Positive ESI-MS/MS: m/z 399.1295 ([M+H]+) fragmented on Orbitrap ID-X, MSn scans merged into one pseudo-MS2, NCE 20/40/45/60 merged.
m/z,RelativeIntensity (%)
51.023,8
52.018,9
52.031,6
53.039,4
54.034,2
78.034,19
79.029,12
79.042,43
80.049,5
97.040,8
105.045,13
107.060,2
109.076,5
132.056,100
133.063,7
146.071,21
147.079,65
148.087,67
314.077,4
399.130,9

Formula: C17H20F2N4O3S
Rdbe: 9
Name: N-{[5-(2,4-DIFLUOROBENZENESULFONYL)-3-METHYL-3H,4H,5H,6H,7H-IMIDAZO[4,5-C]PYRIDIN-2-YL]METHYL}PROPANAMIDE
Smiles: CCC(=O)NCc1nc2c(n1C)CN(S(=O)(=O)c1ccc(F)cc1F)CC2
